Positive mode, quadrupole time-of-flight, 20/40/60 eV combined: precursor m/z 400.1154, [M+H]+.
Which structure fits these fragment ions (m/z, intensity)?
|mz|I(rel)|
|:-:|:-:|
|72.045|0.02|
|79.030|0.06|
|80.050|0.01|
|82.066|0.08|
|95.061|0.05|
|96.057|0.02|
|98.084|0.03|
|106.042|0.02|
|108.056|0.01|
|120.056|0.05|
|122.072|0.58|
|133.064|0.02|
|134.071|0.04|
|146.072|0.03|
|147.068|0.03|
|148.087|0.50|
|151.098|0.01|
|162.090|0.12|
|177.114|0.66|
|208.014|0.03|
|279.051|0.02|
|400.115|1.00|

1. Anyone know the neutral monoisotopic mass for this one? 399.1074
2. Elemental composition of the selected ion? C17H18ClF3N5O+
3. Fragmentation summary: 177.114 C9H13N4+; 148.087 C8H10N3+; 134.071 C7H8N3+; 122.072 C6H8N3+; 120.056 C6H6N3+; 95.061 C5H7N2+; 82.066 C5H8N+; 79.030 C4H3N2+
4. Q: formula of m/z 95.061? C5H7N2+
5. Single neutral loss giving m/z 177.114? C8H5ClF3NO
6. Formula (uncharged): C17H17ClF3N5O
7. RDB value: 10
8. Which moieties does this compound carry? amide, tertiary amine, benzene ring, piperazine, trifluoromethyl, aryl chloride
9. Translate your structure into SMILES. O=C(CN1CCN(c2cnccn2)CC1)Nc1ccc(Cl)c(C(F)(F)F)c1
